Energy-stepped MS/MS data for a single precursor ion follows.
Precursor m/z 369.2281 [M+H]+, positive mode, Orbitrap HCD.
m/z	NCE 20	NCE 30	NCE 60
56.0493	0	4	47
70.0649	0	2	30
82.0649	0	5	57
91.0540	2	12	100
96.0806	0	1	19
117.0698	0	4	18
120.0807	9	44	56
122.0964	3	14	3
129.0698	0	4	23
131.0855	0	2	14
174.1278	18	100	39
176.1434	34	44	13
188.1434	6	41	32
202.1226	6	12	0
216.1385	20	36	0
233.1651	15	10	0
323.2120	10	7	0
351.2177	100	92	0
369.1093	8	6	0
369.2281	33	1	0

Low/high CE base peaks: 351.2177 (C21H27N4O+) / 91.0540 (C7H7+).
- Deduce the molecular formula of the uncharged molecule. C21H28N4O2
- Structure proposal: O=C(Cn1cc(CC2(O)CCC2)nn1)N1CCC(Cc2ccccc2)CC1
